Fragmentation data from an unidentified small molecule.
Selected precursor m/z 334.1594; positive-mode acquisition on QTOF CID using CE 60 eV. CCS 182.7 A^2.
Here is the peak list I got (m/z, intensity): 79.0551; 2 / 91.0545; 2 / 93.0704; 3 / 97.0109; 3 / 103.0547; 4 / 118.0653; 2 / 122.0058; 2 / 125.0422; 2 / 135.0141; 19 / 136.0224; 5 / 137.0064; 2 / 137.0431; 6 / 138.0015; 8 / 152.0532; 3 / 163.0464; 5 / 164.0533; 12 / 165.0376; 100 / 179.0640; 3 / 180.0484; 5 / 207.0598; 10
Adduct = [M+H]+
Formula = C17H23N3O2S
Smiles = CC(NCc1nnc(-c2cc3c(s2)CCCC3)o1)C1CCOC1
